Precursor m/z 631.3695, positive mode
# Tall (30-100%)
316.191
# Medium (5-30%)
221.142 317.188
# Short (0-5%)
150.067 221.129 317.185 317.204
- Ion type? [2M+H]+
- Elemental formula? C15H21N7O
- What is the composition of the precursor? C30H43N14O2+
- Write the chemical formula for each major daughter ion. 316.191 C15H22N7O+; 221.142 C11H17N4O+; 150.067 C7H8N3O+
- What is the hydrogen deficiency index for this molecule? 9
- Putative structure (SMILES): CC(C)c1nnc2n1CCN(C(=O)CCNc1ncccn1)C2
- Instrument: Bruker timsTOF Pro 2
- Collision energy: 40 eV
